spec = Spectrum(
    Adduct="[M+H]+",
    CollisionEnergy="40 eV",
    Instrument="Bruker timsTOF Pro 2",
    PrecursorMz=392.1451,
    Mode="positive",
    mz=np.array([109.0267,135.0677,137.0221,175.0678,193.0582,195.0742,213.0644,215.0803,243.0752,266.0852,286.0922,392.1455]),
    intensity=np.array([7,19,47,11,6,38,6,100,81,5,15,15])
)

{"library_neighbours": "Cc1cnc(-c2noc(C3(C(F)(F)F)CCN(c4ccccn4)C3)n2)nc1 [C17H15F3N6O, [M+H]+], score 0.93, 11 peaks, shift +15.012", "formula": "C17H16F3N7O", "fragments": "286.0922 C11H11F3N5O+; 215.0803 C10H10F3N2+; 213.0644 C10H8F3N2+; 193.0582 C7H8F3N2O+; 109.0267 C4H4F3+", "groups": "pyridine; pyrrolidine; trifluoromethyl", "smiles": "C1CC1c1nnc(-c2noc(C3(C(F)(F)F)CCN(c4ccccn4)C3)n2)[nH]1"}
